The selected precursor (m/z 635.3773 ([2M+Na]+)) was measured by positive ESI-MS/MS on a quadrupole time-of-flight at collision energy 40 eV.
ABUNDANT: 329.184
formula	C17H26N2O3
fragments	329.184 C17H26N2NaO3+
